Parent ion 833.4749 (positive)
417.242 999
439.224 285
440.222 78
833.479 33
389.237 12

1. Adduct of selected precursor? [2M+H]+
2. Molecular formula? C21H29FN6O2
3. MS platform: Bruker timsTOF Pro 2
4. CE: 20 eV
5. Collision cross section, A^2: 288.2
